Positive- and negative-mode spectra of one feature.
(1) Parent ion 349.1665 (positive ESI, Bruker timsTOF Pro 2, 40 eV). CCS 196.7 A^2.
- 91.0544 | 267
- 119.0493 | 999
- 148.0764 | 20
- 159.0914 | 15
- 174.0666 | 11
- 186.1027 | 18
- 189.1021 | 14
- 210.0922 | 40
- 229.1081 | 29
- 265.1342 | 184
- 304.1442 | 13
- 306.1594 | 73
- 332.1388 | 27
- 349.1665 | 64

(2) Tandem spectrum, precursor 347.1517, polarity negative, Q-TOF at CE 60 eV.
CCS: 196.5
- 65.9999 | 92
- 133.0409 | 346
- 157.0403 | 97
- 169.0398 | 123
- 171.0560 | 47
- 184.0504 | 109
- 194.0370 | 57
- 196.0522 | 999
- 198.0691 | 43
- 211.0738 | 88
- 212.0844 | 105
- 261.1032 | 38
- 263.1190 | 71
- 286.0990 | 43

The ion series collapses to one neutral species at 348.1592 from 349.1665 as [M+H]+, 348.1590 from 347.1517 as [M-H]-.
Determine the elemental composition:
C20H20N4O2
Which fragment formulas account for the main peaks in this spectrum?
from the [M-H]- precursor, 212.0844 C12H10N3O-, 196.0522 C11H6N3O-, 194.0370 C11H4N3O-, 184.0504 C10H6N3O-, 169.0398 C10H5N2O-
What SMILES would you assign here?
CCc1c(C(N)=O)cnn1-c1ccc(NC(=O)c2ccc(C)cc2)cc1
Exam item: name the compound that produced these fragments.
5-ethyl-1-[4-(4-methylbenzamido)phenyl]-1H-pyrazole-4-carboxamide
